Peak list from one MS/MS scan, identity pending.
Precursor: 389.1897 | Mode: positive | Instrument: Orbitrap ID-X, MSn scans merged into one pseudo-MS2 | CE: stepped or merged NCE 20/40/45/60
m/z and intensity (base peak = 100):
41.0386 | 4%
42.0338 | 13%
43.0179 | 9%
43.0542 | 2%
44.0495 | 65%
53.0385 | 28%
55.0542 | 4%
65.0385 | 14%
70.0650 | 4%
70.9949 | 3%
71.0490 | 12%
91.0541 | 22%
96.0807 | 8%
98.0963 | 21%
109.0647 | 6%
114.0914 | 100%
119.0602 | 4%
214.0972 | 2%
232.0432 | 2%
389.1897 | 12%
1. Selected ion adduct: [M+H]+
2. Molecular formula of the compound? C21H28N2O3S
3. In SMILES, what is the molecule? Cc1ccc(S(=O)(=O)NC(CCN2CCC(O)CC2)c2ccccc2)cc1
